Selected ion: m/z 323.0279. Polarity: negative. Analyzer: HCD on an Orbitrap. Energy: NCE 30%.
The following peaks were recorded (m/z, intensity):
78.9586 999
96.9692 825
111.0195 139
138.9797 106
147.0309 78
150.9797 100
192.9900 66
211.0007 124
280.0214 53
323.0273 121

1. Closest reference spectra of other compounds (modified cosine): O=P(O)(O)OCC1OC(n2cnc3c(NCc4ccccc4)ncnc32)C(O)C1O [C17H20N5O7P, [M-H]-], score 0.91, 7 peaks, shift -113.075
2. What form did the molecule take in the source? [M-H]-
3. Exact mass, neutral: 324.0359
4. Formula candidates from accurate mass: C10H11F6O3P (+0.5 ppm), C9H8ClF3N6O2 (+0.7 ppm), C9H13N2O9P (-2.1 ppm); 57 CHNOPSFCl formulas within 5 ppm
5. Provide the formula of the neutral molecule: C9H13N2O9P
6. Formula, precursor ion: C9H12N2O9P-
7. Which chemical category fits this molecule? Pyrimidine nucleotides / Pyrimidine ribonucleotides
8. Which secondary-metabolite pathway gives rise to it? Carbohydrates > Nucleosides > Pyrimidine nucleos(t)ides
9. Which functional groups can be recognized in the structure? alcohol; phosphate; pyrimidine
10. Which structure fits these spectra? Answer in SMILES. O=c1ccn(C2OC(COP(=O)(O)O)C(O)C2O)c(=O)[nH]1
11. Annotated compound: Uridine 5'-monophosphate
12. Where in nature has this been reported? Homo sapiens, Caenorhabditis elegans and others
